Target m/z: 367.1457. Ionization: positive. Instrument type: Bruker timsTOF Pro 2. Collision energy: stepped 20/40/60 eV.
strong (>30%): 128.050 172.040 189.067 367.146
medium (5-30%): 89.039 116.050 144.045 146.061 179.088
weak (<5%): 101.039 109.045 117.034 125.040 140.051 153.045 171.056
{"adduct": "[M+H]+", "precursor_ion": "C21H20FN2O3+", "fragments": "179.088 C11H12FO+, 125.040 C7H6FO+", "diagnostic_ions": "109.045 = fluorobenzyl", "formula": "C21H19FN2O3", "rdbe": "13", "groups": "amide, benzene ring, pyridine, aryl fluoride", "smiles": "CC1(C)CC(NC(=O)c2c[nH]c(=O)c3ccccc23)c2ccc(F)cc2O1"}
